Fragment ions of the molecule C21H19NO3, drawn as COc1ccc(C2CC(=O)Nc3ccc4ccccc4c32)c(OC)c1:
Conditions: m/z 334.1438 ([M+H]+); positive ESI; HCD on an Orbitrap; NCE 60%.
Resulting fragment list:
196.0753 999 C13H10NO+
178.0648 649 C13H8N+
170.0597 55 C11H8NO+
169.0644 63 C12H9O+
168.0803 154 C12H10N+
167.0725 41 C12H9N+
165.0906 237 C10H13O2+
150.0671 112 C9H10O2+
142.0647 195 C10H8N+
135.0801 104 C9H11O+
135.0436 67 C8H7O2+
120.0565 66 C8H8O+
115.0538 174 C9H7+
105.0695 376 C8H9+
103.0538 131 C8H7+
79.0538 142 C6H7+
